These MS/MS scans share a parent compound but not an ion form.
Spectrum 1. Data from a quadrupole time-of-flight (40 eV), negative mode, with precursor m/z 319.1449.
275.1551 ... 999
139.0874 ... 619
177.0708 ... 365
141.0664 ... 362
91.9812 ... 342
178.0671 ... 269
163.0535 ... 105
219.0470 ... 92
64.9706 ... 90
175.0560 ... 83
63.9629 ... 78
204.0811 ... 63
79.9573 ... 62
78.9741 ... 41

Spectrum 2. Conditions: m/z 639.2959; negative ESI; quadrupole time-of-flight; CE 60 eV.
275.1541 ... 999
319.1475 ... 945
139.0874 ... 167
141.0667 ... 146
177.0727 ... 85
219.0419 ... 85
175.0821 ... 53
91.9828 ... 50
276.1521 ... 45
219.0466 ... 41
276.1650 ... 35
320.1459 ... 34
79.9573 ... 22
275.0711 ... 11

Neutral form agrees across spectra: 320.1522 from 319.1449 as [M-H]-, 320.1516 from 639.2959 as [2M-H]-.
Q: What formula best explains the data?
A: C12H24N4O4S
Q: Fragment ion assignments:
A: from the [M-H]- precursor, 275.1551 C11H23N4O2S-; 177.0708 C6H13N2O2S-; 141.0664 C6H9N2O2-; 139.0874 C7H11N2O-; 91.9812 CH2NO2S-
Q: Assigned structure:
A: CC(C(=O)O)N1CCN(S(=O)(=O)N2CCN(C)CC2)CC1
Q: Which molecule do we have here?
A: 2-{4-[(4-methylpiperazin-1-yl)sulfonyl]piperazin-1-yl}propanoic acid
